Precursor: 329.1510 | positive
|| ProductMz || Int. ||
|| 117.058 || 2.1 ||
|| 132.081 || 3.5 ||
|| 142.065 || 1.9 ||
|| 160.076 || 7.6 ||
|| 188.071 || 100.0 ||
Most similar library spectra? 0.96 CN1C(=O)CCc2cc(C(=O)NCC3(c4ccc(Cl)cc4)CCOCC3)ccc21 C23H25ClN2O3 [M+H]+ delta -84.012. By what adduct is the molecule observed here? [M+H]+. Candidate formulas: C19H16N6 (+0.2 ppm), C21H19F3 (-0.5 ppm), C11H26ClN4O3P (+1.9 ppm), C18H20N2O4 (+4.3 ppm), C13H21ClN6O2 (+6.9 ppm); 49 CHNOPSFCl formulas within 10 ppm. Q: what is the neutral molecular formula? C18H20N2O4. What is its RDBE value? 10. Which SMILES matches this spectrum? c1cc(C(=O)N2C3CCC2C(C(=O)O)C3)cc2c1N(C)C(=O)CC2. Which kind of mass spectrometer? Bruker timsTOF Pro 2. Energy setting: 40 eV.
